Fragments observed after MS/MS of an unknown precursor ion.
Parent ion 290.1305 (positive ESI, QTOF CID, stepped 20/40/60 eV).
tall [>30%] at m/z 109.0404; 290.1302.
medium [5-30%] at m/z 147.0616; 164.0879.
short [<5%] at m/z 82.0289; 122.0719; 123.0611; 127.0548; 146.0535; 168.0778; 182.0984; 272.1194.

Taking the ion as [M+H]+, the neutral mass is 290.1305 - 1.0073 = 289.1232 Da.
Taking C15H16FN3O2 from the 25 candidates at 10 ppm (+2.0 ppm error, RDBE 9).
Assign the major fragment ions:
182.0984 C10H13FNO+, loss of C5H4N2O
164.0879 C10H11FN+, loss of C5H6N2O2
147.0616 C10H8F+, loss of C5H9N3O2
Which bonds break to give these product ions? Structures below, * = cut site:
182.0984 *N1CC(O)CC1c1cccc(F)c1
164.0879 *C1CC(c2cccc(F)c2)N(*)C1
Confirmed: Cc1[nH]ncc1C(=O)N1CC(O)CC1c1cccc(F)c1 (C15H16FN3O2).
